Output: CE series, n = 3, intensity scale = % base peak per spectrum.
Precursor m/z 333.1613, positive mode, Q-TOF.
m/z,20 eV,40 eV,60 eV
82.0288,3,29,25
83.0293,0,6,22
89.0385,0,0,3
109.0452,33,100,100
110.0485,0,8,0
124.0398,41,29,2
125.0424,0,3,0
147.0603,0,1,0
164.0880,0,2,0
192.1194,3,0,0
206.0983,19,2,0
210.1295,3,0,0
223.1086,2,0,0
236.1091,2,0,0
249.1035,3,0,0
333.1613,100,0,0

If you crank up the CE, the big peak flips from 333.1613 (C18H22FN2O3+) to 109.0452 (C7H6F+).
adduct: [M+H]+
formula: C18H21FN2O3
smiles: Cc1noc(C)c1C(=O)N(Cc1cccc(F)c1)CC1CCCO1
name: N-[(3-fluorophenyl)methyl]-3,5-dimethyl-N-[(oxolan-2-yl)methyl]-1,2-oxazole-4-carboxamide
